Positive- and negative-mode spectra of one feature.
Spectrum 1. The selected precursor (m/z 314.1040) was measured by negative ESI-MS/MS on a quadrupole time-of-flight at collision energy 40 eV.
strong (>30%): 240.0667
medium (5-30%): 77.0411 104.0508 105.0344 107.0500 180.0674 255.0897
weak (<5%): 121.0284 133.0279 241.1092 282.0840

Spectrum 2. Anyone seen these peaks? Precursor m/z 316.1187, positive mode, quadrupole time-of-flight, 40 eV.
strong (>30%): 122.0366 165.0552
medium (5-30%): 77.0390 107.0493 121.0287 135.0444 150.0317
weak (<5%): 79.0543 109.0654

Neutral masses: 315.1113 from 314.1040 as [M-H]-; 315.1114 from 316.1187 as [M+H]+.
1. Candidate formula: C17H17NO5
2. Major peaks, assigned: from the [M-H]- precursor, 255.0897 C15H13NO3-, 240.0667 C14H10NO3-, 180.0674 C9H10NO3-, 105.0344 C7H5O-, 77.0411 C6H5-
3. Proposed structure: COc1cccc(C(=O)NCc2ccc(C(=O)O)cc2)c1OC
